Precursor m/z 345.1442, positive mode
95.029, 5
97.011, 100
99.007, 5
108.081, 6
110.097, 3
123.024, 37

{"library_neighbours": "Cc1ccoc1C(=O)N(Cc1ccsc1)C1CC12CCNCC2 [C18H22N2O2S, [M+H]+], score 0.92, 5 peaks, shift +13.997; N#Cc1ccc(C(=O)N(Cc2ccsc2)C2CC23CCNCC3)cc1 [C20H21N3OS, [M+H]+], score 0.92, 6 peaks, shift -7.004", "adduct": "[M+H]+", "formula": "C19H21FN2OS", "smiles": "O=C(c1ccc(F)cc1)N(Cc1ccsc1)C1CC12CCNCC2", "name": "N-{6-azaspiro[2.5]octan-1-yl}-4-fluoro-N-[(thiophen-3-yl)methyl]benzamide", "instrument": "Bruker timsTOF Pro 2", "collision_energy": "40 eV", "ccs": "182.7"}
